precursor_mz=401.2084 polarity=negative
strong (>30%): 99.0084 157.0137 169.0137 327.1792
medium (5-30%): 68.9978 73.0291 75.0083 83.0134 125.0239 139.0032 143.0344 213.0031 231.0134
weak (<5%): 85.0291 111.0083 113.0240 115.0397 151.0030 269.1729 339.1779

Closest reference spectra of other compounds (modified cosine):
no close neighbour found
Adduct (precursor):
[M+Cl]-
Candidate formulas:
C14H31FN6O4 (-0.2 ppm), C25H34S (+2.4 ppm), C15H27FN10 (-3.9 ppm), C21H34O5 (-4.4 ppm); 13 CHNOPSFCl formulas within 5 ppm
Chemical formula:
C21H34O5
MS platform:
Orbitrap ID-X
CE:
30% (normalized)
